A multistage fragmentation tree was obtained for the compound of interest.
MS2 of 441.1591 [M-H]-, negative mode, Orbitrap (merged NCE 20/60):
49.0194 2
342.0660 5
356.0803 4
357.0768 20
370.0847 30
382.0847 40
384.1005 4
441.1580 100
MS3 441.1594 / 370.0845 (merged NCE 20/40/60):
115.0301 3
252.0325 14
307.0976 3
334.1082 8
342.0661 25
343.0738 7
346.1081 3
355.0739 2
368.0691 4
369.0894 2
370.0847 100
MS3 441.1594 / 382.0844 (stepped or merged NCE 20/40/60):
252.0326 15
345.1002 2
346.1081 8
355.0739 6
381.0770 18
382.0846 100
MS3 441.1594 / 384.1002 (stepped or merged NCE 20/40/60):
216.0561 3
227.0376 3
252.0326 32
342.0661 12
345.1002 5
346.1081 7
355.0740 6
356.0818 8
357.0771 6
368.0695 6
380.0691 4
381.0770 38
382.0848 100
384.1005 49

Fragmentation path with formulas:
C25H22ClN6-, minus C4H9N gives C21H13ClN5-
C25H22ClN6-, minus C3H9N gives C22H13ClN5-
C25H22ClN6-, minus C3H7N gives C22H15ClN5-
FORMULA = C25H23ClN6
SMILES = CN1CCN(c2ccc3nc(-c4ccc5nc(-c6ccc(Cl)cc6)[nH]c5c4)[nH]c3c2)CC1
